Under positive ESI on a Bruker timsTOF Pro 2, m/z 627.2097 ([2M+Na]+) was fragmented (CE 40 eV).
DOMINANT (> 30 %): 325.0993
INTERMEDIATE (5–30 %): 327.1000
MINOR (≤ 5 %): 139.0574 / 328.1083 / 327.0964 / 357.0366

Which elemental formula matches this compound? C13H19FN2O3S
Product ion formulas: 325.0993 C13H19FN2NaO3S+
What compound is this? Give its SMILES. CNS(=O)(=O)C1CCN(Cc2ccc(OC)c(F)c2)C1
